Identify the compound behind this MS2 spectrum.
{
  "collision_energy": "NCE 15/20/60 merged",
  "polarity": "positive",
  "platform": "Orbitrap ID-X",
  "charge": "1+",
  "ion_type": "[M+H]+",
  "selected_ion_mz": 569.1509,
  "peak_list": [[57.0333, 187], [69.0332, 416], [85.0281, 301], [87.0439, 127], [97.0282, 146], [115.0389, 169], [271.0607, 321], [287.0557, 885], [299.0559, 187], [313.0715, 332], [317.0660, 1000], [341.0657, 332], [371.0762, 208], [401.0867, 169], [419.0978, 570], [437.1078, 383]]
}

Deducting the [M+H]+ adduct from the precursor gives 569.1509 - 1.0073 = 568.1436 Da.
Got 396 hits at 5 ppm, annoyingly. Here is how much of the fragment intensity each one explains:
C26H23F2N6O5P +0.1 ppm, 100%
C26H32O10S2 -0.1 ppm, 100%
C27H23ClF2N6O4 -0.2 ppm, 100%
C21H31Cl2FN6O5S -0.3 ppm, 100%
C25H28O15 +1.4 ppm, 100%
Rather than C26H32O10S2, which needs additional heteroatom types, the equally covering C25H28O15 is selected (+1.4 ppm, RDBE 12).
The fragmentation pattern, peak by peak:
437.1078 C20H21O11+, loss of an anhydropentose (C5H8O4)
419.0978 C20H19O10+, loss of C5H10O5
317.0660 C16H13O7+, loss of C9H16O8
287.0557 C15H11O6+, loss of C10H18O9
69.0332 C4H5O+, loss of C21H24O14
The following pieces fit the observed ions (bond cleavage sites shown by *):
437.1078 *OCC1OC(c2c(O)cc3oc4cc(O)c(OC)cc4c(=O)c3c2O)C(O)C(O)C1O
419.0978 *CC1OC(c2c(O)cc3oc4cc(O)c(OC)cc4c(=O)c3c2O)C(O)C(O)C1O
317.0660 *C(O)C(*)c1c(O)cc2oc3cc(O)c(OC)cc3c(=O)c2c1O
287.0557 *C(*)c1c(O)cc2oc3cc(O)c(OC)cc3c(=O)c2c1O
Which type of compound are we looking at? Organoheterocyclic compounds > Benzopyrans > 1-benzopyrans
Which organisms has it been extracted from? Polygala tenuifolia, Polygala sibirica
Answer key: Polygalaxanthone III (C25H28O15); SMILES COc1cc2c(=O)c3c(O)c(C4OC(COC5OCC(O)(CO)C5O)C(O)C(O)C4O)c(O)cc3oc2cc1O
